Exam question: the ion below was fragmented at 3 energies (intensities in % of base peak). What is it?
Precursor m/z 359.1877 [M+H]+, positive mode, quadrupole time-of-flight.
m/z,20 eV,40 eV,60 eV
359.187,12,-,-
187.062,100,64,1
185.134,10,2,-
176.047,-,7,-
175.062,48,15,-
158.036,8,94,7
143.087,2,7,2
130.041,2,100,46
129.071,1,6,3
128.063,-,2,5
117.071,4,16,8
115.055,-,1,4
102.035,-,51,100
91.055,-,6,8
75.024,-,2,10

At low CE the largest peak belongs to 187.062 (C9H7N4O+); by high CE, 102.035 (C7H4N+) is largest.
Identify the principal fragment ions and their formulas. 187.062 C9H7N4O+; 175.062 C8H7N4O+; 158.036 C8H4N3O+; 130.041 C7H4N3+; 117.071 C9H9+; 102.035 C7H4N+; 75.024 C6H3+
Based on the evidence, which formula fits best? C22H22N4O
Give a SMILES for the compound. O=C(c1nnc2ccccc2n1)N1CC2(CCCCC2)C1c1ccccc1
Q: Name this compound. 3-{1-phenyl-2-azaspiro[3.5]nonane-2-carbonyl}-1,2,4-benzotriazine
